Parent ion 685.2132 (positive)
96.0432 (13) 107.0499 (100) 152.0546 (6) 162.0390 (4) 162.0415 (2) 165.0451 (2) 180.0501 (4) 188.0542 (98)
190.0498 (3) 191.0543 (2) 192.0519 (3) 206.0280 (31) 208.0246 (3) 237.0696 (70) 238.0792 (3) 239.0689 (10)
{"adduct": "[2M+H]+", "neutral_mass": "342.1038", "formula": "C18H18N2O3S", "fragments": "206.0280 C10H8NO2S+; 107.0499 C7H7O+", "diagnostic_ions": "107.0499 = hydroxybenzyl", "smiles": "c1cc(CN(C)C(=O)c2ccc3c(c2)NC(=O)C(C)S3)ccc1O", "instrument": "Bruker timsTOF Pro 2", "collision_energy": "60 eV", "ccs": "249.9"}
